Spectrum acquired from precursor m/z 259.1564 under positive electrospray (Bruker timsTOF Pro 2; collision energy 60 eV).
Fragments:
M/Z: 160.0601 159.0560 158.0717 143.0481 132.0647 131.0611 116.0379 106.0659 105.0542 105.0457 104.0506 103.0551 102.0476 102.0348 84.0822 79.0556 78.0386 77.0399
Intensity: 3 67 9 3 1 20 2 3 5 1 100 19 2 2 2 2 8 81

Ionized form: [M+H]+. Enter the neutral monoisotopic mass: 258.1481. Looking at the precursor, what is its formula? C14H19N4O+. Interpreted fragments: 159.0560 C9H7N2O+, 158.0717 C9H8N3+, 131.0611 C8H7N2+, 77.0399 C6H5+. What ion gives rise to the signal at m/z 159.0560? C9H7N2O+. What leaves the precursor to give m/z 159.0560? C5H12N2. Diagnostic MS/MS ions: 77.0399 = phenyl. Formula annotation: C14H18N4O. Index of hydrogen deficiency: 8. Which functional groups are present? amide; primary amine; benzene ring; pyrazole. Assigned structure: Cc1ccc2[nH]nc(C(=O)NC(CN)C3CC3)c2c1.
